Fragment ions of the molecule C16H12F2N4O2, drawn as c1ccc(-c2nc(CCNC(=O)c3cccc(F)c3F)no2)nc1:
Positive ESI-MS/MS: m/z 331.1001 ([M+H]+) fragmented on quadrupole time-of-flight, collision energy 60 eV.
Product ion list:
63.023 3
78.034 27
93.013 2
113.020 100
141.015 66
141.027 11
